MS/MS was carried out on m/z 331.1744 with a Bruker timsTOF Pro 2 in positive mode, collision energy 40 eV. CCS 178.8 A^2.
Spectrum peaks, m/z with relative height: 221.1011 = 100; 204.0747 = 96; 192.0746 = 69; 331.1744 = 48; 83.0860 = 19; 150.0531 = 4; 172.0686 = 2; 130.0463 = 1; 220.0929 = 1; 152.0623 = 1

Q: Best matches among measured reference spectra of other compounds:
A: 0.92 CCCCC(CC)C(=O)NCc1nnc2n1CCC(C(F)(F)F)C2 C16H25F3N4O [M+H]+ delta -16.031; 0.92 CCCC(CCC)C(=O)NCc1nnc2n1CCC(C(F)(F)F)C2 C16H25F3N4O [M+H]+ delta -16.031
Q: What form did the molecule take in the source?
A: [M+H]+
Q: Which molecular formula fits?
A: C15H21F3N4O
Q: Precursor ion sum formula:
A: C15H22F3N4O+
Q: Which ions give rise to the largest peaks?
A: 221.1011 C8H12F3N4+, 204.0747 C8H9F3N3+, 192.0746 C7H9F3N3+, 83.0860 C6H11+
Q: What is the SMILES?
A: O=C(NCc1nnc2n1CCC(C(F)(F)F)C2)C1CCCCC1
